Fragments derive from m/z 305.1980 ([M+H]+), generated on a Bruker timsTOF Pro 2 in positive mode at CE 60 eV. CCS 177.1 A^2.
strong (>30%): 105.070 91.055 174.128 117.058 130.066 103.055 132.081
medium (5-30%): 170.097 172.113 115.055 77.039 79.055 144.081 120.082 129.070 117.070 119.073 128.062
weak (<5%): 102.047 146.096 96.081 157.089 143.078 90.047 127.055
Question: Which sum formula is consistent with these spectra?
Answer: C16H24N4O2
Question: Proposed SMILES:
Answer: CNC(=O)NC(=O)CNC(CN1CCCC1)c1ccccc1
Question: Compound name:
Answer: 3-methyl-1-(2-{[1-phenyl-2-(pyrrolidin-1-yl)ethyl]amino}acetyl)urea
